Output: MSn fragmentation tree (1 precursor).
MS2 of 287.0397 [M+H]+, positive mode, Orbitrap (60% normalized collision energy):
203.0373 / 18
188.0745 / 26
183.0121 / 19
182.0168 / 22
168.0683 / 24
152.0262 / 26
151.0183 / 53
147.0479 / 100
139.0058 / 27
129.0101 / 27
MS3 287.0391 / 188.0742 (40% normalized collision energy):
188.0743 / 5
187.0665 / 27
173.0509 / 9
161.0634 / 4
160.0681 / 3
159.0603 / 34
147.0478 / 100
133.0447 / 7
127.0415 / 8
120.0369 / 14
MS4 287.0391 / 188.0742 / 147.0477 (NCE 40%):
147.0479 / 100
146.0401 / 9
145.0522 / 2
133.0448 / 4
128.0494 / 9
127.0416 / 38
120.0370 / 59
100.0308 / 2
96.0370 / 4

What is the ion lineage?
C12H10ClF2N2O2+, minus CHClFO2 gives C11H9FN2+, minus C2H3N gives C9H6FN+
Q: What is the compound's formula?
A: C12H9ClF2N2O2
Q: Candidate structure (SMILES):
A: n1c(C)c(C(=O)O)c(C(F)F)n1-c1ccccc1Cl
